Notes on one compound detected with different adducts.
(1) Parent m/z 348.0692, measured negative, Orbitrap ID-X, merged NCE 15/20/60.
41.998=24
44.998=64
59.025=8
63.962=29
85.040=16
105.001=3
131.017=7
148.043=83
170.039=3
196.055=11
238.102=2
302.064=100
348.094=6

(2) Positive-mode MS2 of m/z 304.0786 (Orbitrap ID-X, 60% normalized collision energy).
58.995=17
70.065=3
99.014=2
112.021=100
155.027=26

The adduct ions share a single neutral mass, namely 303.0710 from 348.0692 as [M+HCOO]-, 303.0713 from 304.0786 as [M+H]+.
{"formula": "C11H17N3O3S2", "fragments": "from the [M+H]+ precursor, 155.027 C6H7N2OS+, 112.021 C5H6NS+, 58.995 C2H3S+", "smiles": "CC1CS(=O)(=O)CCN1C(=O)NCCc1nccs1"}
